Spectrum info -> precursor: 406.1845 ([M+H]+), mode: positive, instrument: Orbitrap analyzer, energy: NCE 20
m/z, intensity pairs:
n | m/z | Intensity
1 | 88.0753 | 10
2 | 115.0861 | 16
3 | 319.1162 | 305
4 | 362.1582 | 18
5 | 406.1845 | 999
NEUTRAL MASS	405.1776
FORMULA	C20H22F3N5O
FRAGMENTS	319.1162 C16H14F3N4+
GROUPS	alcohol, tertiary amine, benzene ring, piperazine, pyrazole, pyrimidine, trifluoromethyl
SMILES	Cc1cc(N2CCN(CCO)CC2)n2nc(C(F)(F)F)c(-c3ccccc3)c2n1
